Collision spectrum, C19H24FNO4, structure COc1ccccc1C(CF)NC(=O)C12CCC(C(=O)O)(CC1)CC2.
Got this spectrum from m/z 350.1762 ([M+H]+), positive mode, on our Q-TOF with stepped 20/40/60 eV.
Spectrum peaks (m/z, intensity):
tall | 105.070 [C8H9+]	153.071 [C9H10FO+]	153.091 [C9H13O2+]
medium | 77.038 [C6H5+]	79.054 [C6H7+]	91.054 [C7H7+]	103.054 [C8H7+]	107.086 [C8H11+]	133.065 [C9H9O+]	135.080 [C9H11O+]	138.048 [C8H7FO+]	181.086 [C10H13O3+]	198.113	330.169 [C19H24NO4+]	350.177 [C19H25FNO4+]
short | 111.044 [C6H7O2+]
Collision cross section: 183.3
